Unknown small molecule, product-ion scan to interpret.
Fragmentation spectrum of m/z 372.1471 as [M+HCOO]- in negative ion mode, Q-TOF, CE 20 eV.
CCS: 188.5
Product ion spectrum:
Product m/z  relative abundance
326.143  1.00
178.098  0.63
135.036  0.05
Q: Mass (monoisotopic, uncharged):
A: 327.1495
Q: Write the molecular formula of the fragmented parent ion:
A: C18H19FN5O3-
Q: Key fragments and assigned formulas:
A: 326.143 C17H17FN5O-, 178.098 C9H12N3O-, 135.036 C7H4FN2-
Q: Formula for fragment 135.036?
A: C7H4FN2-
Q: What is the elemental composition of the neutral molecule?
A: C17H18FN5O
Q: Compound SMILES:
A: Cc1c(C2CN(c3ccc(F)cc3C#N)CC2C(N)=O)cnn1C
